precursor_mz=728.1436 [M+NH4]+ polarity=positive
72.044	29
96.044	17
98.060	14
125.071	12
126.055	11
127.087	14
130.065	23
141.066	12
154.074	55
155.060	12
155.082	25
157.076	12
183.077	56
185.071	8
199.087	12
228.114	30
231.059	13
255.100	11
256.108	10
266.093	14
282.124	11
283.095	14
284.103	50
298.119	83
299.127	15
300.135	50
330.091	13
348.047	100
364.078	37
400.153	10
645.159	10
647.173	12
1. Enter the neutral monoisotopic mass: 710.1110
2. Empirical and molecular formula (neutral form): C31H30N6O6S4
3. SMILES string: CN1C(=O)C2(Cc3cn(C45CC67SSC(CO)(C(=O)N6C4Nc4ccccc45)N(C)C7=O)c4ccccc34)SSC1(CO)C(=O)N2C
4. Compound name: Chetomin
5. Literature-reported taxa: Chaetomium globosum, Chaetomium elatum, Chaetomium cochliodes
6. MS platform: Orbitrap ID-X, MSn scans merged into one pseudo-MS2
7. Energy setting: stepped or merged NCE 15/20/40/60
